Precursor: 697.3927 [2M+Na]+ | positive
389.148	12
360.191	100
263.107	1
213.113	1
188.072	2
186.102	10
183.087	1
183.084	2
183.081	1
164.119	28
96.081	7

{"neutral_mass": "337.2015", "formula": "C18H23N7", "fragments": "360.191 C18H23N7Na+; 164.119 C9H14N3+; 96.081 C6H10N+", "smiles": "Cc1cccc(C)c1-n1nnnc1CN1CCCC1Cn1cccn1", "instrument": "Bruker timsTOF Pro 2", "collision_energy": "40 eV", "ccs": "257.5"}
